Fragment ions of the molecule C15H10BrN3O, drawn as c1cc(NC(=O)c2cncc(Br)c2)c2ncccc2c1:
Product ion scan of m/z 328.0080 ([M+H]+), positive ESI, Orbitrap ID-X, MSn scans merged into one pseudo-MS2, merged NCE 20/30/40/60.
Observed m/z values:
Mass         abundance    label
======================================
76.0181      14           C5H2N+
77.0384      3            C6H5+
128.0493     55           C9H6N+
129.0445     10
146.0598     10
155.9441     20           C5H3BrN+
173.9548     22
183.9391     18           C6H3BrNO+
230.0712     3            C15H8N3+
309.9973     100          C15H9BrN3+
328.0078     54           C15H11BrN3O+
